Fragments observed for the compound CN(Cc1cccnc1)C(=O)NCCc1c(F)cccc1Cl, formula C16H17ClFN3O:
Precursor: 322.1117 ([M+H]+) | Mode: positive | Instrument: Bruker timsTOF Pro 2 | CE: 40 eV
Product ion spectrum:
- 30-100%: 92.0503 94.0659 123.0925
- 5-30%: 80.0504 82.0656 93.0578 107.0611 108.0691 121.0768 149.0721 157.0225
- 0-5%: 110.0610 137.0159 322.1124
